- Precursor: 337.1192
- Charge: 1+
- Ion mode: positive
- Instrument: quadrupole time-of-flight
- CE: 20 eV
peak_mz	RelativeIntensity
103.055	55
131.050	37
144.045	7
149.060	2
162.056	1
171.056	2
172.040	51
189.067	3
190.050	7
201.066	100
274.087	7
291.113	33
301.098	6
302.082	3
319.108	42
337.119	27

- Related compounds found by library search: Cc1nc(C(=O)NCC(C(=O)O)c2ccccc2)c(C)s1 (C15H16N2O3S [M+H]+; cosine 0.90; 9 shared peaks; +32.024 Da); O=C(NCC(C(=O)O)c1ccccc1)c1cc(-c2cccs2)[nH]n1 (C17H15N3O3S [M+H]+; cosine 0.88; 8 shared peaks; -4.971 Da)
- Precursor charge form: [M+H]+
- Deduce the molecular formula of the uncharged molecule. C19H16N2O4
- Top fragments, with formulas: 319.108 C19H15N2O3+; 291.113 C18H15N2O2+; 274.087 C18H12NO2+; 201.066 C11H9N2O2+; 190.050 C10H8NO3+; 172.040 C10H6NO2+; 131.050 C9H7O+; 103.055 C8H7+
- Losses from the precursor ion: H2O (water) to 319.108; CH2O2 (formic acid (or H2O + CO)) to 291.113
- What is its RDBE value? 13
- Substance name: 3-[(1-oxo-1,2-dihydroisoquinolin-3-yl)formamido]-2-phenylpropanoic acid
- In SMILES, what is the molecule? O=C(NCC(C(=O)O)c1ccccc1)c1cc2ccccc2c(=O)[nH]1
